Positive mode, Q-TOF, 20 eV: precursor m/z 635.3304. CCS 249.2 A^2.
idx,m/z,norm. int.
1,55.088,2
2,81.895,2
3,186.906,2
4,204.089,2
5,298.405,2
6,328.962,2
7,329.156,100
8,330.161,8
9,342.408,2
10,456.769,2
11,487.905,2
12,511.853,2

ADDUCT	[2M+Na]+
FORMULA	C15H22N4O3
